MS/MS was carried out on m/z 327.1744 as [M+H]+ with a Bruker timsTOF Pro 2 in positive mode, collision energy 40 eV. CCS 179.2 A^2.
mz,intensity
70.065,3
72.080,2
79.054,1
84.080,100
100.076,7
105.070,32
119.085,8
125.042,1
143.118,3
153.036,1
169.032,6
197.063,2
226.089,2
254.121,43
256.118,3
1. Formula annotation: C16H26N2O3S
2. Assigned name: 2-{[2-(2,5-dimethylbenzenesulfonyl)ethyl](ethyl)amino}-N-ethylacetamide
3. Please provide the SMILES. CCNC(=O)CN(CC)CCS(=O)(=O)c1cc(C)ccc1C
